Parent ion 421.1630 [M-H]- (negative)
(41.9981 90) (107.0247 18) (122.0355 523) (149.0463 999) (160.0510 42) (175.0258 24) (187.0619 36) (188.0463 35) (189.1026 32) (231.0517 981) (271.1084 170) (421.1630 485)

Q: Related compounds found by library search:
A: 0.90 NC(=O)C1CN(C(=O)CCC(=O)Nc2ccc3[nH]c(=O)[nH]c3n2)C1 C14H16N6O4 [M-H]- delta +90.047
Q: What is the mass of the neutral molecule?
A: 422.1703
Q: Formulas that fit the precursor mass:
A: C21H22N6O4 (+0.1 ppm), C14H28F2N2O10 (-2.2 ppm), C16H30F4N2O2S2 (+4.2 ppm), C11H29ClFN8O4P (-4.5 ppm); 90 CHNOPSFCl formulas within 5 ppm
Q: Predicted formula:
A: C21H22N6O4
Q: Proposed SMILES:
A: Cc1ccc(N2CCN(C(=O)CCC(=O)Nc3ccc4[nH]c(=O)[nH]c4n3)CC2=O)cc1
Q: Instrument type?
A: Orbitrap ID-X
Q: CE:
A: NCE 20/30/60 merged
